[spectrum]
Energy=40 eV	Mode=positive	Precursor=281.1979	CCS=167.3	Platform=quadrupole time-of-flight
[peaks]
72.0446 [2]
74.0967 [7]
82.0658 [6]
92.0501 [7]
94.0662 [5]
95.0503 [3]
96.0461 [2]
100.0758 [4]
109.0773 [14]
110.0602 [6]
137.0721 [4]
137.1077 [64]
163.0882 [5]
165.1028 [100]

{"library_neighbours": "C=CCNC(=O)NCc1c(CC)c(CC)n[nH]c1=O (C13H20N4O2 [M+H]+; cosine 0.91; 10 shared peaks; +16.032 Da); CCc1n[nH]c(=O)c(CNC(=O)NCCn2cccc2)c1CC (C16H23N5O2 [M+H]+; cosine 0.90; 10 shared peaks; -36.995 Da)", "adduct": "[M+H]+", "neutral_mass": "280.1899", "candidate_formulas": "C11H25FN4O3 (-1.6 ppm), C14H24N4O2 (+2.5 ppm), C12H29N2O3P (-3.4 ppm), C13H29ClN2O2 (-4.0 ppm), C13H28O6 (+7.3 ppm); 7 CHNOPSFCl formulas within 10 ppm", "formula": "C14H24N4O2", "rdbe": "5", "smiles": "CCc1n[nH]c(=O)c(CNC(=O)N(CC)CC)c1CC"}
